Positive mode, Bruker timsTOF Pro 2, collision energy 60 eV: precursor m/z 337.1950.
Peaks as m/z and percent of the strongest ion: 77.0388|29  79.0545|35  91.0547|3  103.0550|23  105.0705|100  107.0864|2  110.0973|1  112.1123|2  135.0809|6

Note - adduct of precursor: [M+H]+. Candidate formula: C18H28N2O2S. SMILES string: CCN1CCC(NC(=O)CSCc2cc(C)ccc2OC)CC1. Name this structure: N-(1-ethylpiperidin-4-yl)-2-{[(2-methoxy-5-methylphenyl)methyl]sulfanyl}acetamide.
